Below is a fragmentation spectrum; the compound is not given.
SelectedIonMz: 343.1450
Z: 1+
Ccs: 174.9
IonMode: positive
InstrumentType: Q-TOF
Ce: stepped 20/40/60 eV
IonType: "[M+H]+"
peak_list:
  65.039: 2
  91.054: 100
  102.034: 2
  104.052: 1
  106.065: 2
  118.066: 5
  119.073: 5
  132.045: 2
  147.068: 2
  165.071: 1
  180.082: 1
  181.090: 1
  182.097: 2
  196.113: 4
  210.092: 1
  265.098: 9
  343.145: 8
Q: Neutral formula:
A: C22H18N2O2
Q: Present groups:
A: amide; nitrile; benzene ring
Q: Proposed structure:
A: N#Cc1ccccc1OCC(=O)Nc1ccccc1Cc1ccccc1
